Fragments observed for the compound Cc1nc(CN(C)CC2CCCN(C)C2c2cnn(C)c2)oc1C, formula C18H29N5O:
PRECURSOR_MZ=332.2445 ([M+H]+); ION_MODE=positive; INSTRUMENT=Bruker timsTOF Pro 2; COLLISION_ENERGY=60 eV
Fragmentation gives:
134.060 82 C8H8NO+
110.060 999 C6H8NO+
106.065 21 C7H8N+
69.034 61
